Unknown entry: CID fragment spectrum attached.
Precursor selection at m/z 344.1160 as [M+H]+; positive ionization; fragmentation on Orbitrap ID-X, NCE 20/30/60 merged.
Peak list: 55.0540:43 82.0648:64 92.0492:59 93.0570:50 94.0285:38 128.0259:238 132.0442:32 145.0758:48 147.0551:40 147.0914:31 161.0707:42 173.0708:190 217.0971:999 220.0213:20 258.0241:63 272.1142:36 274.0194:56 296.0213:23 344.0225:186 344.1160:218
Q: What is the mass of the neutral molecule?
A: 343.1088
Q: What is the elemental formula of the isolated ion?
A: C18H19ClN3O2+
Q: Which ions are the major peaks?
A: 217.0971 C12H13N2O2+, 173.0708 C10H9N2O+, 145.0758 C9H9N2+, 128.0259 C6H7ClN+, 93.0570 C6H7N+, 92.0492 C6H6N+, 82.0648 C5H8N+, 55.0540 C4H7+
Q: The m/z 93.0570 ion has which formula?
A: C6H7N+
Q: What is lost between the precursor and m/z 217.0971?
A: C6H6ClN
Q: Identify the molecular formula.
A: C18H18ClN3O2
Q: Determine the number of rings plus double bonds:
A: 11
Q: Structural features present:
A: lactam, urea, benzene ring, aryl chloride
Q: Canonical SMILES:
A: c1(NC(=O)Nc2cccc(N3CCCCC3=O)c2)ccccc1Cl
